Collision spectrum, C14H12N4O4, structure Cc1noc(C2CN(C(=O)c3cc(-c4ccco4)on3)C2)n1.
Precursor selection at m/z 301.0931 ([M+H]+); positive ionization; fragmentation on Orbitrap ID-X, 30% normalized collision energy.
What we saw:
55.018:16[C3H3O+] 82.028:8[C4H4NO+] 95.060:6[C5H7N2+] 97.039:8[C4H5N2O+] 111.055:100[C5H7N2O+] 124.050:5[C5H6N3O+] 138.091:13
